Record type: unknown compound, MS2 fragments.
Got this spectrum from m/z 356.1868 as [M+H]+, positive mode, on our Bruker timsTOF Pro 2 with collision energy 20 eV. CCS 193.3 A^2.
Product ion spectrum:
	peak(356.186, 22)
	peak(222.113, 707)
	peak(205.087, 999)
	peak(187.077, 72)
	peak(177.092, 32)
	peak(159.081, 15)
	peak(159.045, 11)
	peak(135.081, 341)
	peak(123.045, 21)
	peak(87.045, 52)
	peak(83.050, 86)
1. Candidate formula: C21H25NO4
2. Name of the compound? N-[(4-hydroxy-3,5-dimethylphenyl)methyl]-2-[(oxolan-2-yl)methoxy]benzamide
3. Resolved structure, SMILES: Cc1cc(CNC(=O)c2ccccc2OCC2CCCO2)cc(C)c1O
